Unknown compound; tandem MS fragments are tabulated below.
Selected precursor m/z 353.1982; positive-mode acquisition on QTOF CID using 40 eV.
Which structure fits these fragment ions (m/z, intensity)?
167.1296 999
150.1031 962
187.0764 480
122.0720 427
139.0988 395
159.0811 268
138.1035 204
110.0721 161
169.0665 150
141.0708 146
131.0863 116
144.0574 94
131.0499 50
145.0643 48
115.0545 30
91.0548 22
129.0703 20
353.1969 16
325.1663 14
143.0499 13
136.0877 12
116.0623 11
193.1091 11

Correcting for [M+H]+, the parent compound comes out at 353.1982 - 1.0073 = 352.1909 Da.
Neutral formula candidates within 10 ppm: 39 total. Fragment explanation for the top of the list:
C17H25FN4O3 -0.4 ppm, 100%
C13H24N10S +0.9 ppm, 100%
C20H24N4O2 +2.8 ppm, 100%
C15H25ClN8 +5.3 ppm, 100%
Candidates C20H24N4O2 and C13H24N10S explain the spectrum equally; C20H24N4O2 is correct (+2.8 ppm, RDBE 11).
MS2 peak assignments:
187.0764 C12H11O2+, loss of C8H14N4
169.0665 C12H9O+, loss of C8H16N4O
167.1296 C8H15N4+, loss of C12H10O2
159.0811 C11H11O+, loss of C9H14N4O
150.1031 C8H12N3+, loss of C12H13NO2
139.0988 C6H11N4+, loss of C14H14O2
138.1035 C7H12N3+, loss of C13H13NO2
122.0720 C6H8N3+, loss of C14H17NO2
110.0721 C5H8N3+, loss of C15H17NO2
Match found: C20H24N4O2 / Cn1c(CNC(=O)C2CC23CCOc2ccccc23)nnc1C1CCC1
The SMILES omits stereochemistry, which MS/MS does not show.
